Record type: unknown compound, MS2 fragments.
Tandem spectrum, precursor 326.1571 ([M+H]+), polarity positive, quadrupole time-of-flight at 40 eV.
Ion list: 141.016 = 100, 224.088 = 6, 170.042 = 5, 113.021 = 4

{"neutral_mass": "325.1489", "precursor_ion": "C17H22F2NO3+", "fragments": "224.088 C12H12F2NO+, 170.042 C8H6F2NO+, 141.016 C7H3F2O+, 113.021 C6H3F2+", "formula": "C17H21F2NO3", "groups": "amide; benzene ring; piperidine; aryl fluoride", "smiles": "O=C(c1cccc(F)c1F)N1CCC(OCC2CCOC2)CC1"}
